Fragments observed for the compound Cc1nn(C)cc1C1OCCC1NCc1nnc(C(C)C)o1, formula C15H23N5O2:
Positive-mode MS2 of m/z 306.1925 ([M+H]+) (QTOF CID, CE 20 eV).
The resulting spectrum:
strong (>30%): 163.112 164.119 [C9H14N3+] 176.119 [C10H14N3+] 276.183 [C14H22N5O+] 288.183 [C15H22N5O+]
medium (5-30%): 98.061 [C5H8NO+] 109.077 [C6H9N2+] 113.072 [C5H9N2O+] 151.111 162.104 [C9H12N3+] 189.115 194.130 [C10H16N3O+] 201.114 210.125 [C10H16N3O2+] 306.193 [C15H24N5O2+]
